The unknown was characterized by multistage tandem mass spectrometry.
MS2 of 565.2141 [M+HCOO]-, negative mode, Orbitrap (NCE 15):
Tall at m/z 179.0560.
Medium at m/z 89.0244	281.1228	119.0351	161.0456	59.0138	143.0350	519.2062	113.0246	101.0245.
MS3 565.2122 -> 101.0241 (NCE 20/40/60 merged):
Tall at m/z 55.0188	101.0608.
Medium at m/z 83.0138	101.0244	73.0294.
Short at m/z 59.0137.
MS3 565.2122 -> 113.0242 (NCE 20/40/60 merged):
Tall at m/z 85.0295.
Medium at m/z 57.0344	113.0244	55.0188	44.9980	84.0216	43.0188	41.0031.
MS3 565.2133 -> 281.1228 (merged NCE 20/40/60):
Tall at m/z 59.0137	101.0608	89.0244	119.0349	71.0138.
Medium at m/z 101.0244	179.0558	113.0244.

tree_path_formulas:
C24H37O15- -(C20H32O12)-> C4H5O3-
C24H37O15- -(C19H32O12)-> C5H5O3-
Empirical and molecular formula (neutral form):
C23H36O13
Proposed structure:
CC(=O)OCC1(O)C(O)CC2C(COC3OC(CO)C(O)C(O)C3O)=COC(OC(=O)CC(C)C)C21
Organisms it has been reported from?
Viburnum suspensum
